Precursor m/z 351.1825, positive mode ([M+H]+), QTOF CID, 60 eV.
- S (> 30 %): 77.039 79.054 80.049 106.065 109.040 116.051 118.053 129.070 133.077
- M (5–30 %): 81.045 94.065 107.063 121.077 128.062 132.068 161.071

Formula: C20H22N4O2
Smiles: c1(C2CCOCC2)n[nH]cc1C(=O)N1CC(C#N)C(c2ccccc2)C1
